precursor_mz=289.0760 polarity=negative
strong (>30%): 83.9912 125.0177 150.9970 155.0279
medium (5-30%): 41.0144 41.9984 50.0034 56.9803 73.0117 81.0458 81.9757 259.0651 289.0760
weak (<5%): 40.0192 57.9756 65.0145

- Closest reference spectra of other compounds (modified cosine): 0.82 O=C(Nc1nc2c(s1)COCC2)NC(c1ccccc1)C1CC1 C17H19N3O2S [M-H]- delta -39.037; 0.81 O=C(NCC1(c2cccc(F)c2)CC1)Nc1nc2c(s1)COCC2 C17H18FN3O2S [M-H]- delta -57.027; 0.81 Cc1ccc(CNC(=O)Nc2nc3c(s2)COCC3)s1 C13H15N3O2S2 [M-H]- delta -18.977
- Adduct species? [M-H]-
- Formula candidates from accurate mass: C9H19FO7S (-1.0 ppm), C13H14N4O2S (-1.6 ppm), C12H18O6S (+3.0 ppm), C9H17ClF2N2O4 (-4.2 ppm), C7H20Cl2N6S (-5.0 ppm); 24 CHNOPSFCl formulas within 5 ppm
- Identify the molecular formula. C13H14N4O2S
- Precursor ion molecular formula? C13H13N4O2S-
- Can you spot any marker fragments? 41.9984 = cyanate
- SMILES: O=C(NCc1cccnc1)Nc1nc2c(s1)COCC2
- Instrument: Orbitrap ID-X, MSn scans merged into one pseudo-MS2
- Collision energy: NCE 20/30/40/60 merged
